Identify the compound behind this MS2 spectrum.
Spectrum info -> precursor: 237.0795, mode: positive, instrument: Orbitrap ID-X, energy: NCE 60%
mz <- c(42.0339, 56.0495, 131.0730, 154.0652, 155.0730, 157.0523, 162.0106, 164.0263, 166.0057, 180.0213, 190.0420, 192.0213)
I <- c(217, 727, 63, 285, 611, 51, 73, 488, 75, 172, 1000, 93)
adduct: [M+H]+
formula: C12H13ClN2O
smiles: O=C1Nc2cc(Cl)ccc2C12CCNCC2
